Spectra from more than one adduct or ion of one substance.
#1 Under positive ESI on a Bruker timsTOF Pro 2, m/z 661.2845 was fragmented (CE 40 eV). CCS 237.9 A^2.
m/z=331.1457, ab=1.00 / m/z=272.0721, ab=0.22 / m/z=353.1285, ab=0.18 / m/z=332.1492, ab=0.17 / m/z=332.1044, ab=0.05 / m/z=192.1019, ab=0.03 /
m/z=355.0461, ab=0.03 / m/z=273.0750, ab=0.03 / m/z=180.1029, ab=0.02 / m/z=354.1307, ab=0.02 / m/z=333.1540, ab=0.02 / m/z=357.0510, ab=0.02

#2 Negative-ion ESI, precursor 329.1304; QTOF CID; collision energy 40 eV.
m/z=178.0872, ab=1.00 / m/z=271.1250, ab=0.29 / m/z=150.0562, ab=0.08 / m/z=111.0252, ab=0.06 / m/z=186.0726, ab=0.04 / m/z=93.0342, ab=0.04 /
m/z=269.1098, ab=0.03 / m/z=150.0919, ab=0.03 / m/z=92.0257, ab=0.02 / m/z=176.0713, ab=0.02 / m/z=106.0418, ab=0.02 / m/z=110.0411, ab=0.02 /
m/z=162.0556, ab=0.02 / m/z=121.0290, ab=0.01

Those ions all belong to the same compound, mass 330.1386 from 661.2845 as [2M+H]+, 330.1377 from 329.1304 as [M-H]-.
Formula: C18H19FN2O3
Fragments: from the [2M+H]+ precursor, 331.1457 C18H20FN2O3+; 272.0721 C15H11FNO3+
Smiles: CCN(C)C(=O)c1cccc(OCC(=O)Nc2cccc(F)c2)c1
